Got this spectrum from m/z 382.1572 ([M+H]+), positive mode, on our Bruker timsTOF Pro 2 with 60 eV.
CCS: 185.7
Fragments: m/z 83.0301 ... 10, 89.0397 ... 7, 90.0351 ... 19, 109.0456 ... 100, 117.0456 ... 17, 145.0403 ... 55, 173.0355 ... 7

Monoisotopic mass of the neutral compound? 381.1489
Looking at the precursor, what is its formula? C21H21FN3O3+
Which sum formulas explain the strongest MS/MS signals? 109.0456 C7H6F+
Formula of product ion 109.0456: C7H6F+
Which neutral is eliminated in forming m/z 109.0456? C14H15N3O3
Identify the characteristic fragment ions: 109.0456 = fluorobenzyl
Empirical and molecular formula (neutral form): C21H20FN3O3
Number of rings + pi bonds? 13
Substructure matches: amide, benzene ring, piperidine, aryl fluoride
SMILES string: O=C(c1n[nH]c2ccccc2c1=O)N1CCC(OCc2ccc(F)cc2)CC1
